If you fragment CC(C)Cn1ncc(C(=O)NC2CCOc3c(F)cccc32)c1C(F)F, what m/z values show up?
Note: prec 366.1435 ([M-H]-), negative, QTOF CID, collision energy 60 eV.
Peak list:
[106.0664   16 C7H8N-, 111.0252   100 C6H4FO-, 136.0204   49 C7H3FNO-, 138.0109   50 C5HFN3O-, 138.0363   39 C7H5FNO-, 241.0295   12, 244.0329   18 C12H4F2N3O-, 254.0375   11]
